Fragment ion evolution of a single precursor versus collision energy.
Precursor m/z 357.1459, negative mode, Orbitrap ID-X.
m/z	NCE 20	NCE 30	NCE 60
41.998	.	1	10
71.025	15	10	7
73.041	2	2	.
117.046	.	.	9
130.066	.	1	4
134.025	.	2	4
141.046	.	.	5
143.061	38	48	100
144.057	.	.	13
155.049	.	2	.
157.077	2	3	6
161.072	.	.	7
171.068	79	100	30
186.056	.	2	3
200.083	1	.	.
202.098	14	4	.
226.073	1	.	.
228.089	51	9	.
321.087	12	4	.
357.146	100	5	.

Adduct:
[M-H]-
Annotate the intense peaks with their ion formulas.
228.089 C11H10N5O-, 202.098 C11H12N3O-, 171.068 C9H7N4-, 71.025 C2H3N2O-, 41.998 CNO-
Which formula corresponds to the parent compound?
C20H18N6O
Candidate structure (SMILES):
NC(Cc1c[nH]c2ccccc12)C(=O)NN=Cc1ccc2nccnc2c1
Compound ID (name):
Rhosin
